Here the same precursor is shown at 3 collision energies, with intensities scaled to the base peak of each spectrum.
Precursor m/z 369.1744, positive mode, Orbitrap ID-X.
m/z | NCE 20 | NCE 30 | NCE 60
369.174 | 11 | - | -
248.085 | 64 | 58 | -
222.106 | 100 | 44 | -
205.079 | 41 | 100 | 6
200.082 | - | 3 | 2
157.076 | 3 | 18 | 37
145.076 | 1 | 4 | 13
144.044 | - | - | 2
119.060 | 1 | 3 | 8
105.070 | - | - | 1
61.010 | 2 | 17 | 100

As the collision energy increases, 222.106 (C11H16N3S+) gives way to 61.010 (C2H5S+) as the dominant ion.
What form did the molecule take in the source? [M+H]+
Annotate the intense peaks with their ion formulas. 248.085 C12H14N3OS+; 222.106 C11H16N3S+; 205.079 C11H13N2S+; 157.076 C10H9N2+; 145.076 C9H9N2+; 61.010 C2H5S+
So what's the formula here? C20H24N4OS
What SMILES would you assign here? CSCCC(NC(=O)NCCc1ccccc1)c1nc2ccccc2[nH]1
